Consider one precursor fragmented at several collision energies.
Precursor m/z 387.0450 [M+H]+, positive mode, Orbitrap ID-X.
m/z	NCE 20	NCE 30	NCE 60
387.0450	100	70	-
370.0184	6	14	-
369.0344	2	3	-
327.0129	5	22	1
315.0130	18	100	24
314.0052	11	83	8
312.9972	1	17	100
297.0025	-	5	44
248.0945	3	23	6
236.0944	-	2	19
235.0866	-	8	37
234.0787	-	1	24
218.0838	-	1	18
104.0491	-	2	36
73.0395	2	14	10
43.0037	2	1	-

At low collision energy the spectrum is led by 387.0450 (C17H16BrN4O2+); at high energy, 312.9972 (C15H10BrN2O+) takes over.
fragments: 370.0184 C17H13BrN3O2+, 327.0129 C16H12BrN2O+, 315.0130 C15H12BrN2O+, 314.0052 C15H11BrN2O+, 312.9972 C15H10BrN2O+, 297.0025 C15H10BrN2+, 248.0945 C16H12N2O+, 236.0944 C15H12N2O+
formula: C17H15BrN4O2
smiles: c1(OCC(=O)NN)ccc(Br)cc1-c1ccnn1-c1ccccc1
